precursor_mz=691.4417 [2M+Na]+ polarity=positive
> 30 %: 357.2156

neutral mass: 334.2256
formula: C19H30N2O3
fragments: 357.2156 C19H30N2NaO3+
rdbe: 6
instrument: Bruker timsTOF Pro 2
collision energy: 40 eV
ccs: 261.0
